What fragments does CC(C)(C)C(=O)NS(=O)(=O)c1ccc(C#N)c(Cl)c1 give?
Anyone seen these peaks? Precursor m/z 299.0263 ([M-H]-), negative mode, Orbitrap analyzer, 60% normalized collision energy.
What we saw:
41.9981 5 CNO-
65.0029 3 C4HO-
88.0190 4
116.0140 62
135.9957 5 C7H3ClN-
151.9907 100
